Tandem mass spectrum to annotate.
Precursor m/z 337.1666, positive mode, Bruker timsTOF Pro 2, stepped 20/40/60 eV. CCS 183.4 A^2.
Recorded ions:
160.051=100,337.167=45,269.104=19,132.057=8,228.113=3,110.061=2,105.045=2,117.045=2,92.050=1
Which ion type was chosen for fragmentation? [M+H]+
What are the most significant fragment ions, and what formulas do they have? 269.104 C14H13N4O2+, 228.113 C13H14N3O+, 160.051 C8H6N3O+, 132.057 C7H6N3+
To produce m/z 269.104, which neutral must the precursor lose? C5H8
What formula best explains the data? C19H20N4O2
IHD? 12
Chemical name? N-(1-cyclopentyl-1H-1,3-benzodiazol-2-yl)-5-cyclopropyl-1,2-oxazole-3-carboxamide
Proposed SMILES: O=C(Nc1nc2ccccc2n1C1CCCC1)c1cc(C2CC2)on1
